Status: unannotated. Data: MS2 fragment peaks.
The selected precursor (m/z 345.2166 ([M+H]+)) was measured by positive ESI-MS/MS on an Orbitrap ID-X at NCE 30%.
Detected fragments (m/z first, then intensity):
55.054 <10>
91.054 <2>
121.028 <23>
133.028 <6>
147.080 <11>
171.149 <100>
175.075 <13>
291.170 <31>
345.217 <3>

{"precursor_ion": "C20H29N2O3+", "formula": "C20H28N2O3", "rdbe": "8", "smiles": "O=C(c1ccccc1OCC1CC1)N1CCN(C2CCOCC2)CC1"}
